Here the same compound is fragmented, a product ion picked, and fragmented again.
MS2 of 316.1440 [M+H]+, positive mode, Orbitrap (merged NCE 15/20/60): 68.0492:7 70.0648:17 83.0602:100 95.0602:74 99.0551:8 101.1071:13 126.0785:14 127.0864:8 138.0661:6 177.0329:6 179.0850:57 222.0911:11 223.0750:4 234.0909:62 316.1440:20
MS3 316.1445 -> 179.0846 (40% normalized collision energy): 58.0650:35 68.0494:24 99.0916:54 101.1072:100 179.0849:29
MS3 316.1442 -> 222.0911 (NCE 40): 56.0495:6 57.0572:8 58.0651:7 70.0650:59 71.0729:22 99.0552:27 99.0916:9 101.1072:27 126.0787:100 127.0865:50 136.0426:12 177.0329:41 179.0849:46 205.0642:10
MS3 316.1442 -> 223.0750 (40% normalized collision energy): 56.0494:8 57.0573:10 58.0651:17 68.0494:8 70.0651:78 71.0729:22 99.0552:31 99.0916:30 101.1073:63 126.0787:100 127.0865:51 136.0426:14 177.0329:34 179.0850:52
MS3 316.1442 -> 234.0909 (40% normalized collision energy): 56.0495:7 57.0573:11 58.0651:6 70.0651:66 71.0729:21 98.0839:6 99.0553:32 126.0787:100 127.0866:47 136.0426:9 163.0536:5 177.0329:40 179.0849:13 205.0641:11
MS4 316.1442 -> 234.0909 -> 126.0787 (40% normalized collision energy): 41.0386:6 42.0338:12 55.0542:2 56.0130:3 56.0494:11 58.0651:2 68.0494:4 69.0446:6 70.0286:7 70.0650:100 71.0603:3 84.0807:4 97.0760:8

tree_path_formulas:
C12H22N5O3S+ -(C6H7N3O)-> C6H15N2O2S+
C12H22N5O3S+ -(C5H6N2)-> C7H16N3O3S+
C12H22N5O3S+ -(C4H6N2)-> C8H16N3O3S+ -(C2H6NO2S)-> C6H10N2O+
1. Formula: C12H21N5O3S
2. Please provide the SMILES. Cc1[nH]ncc1CNC(=O)N1CCCN(S(C)(=O)=O)CC1
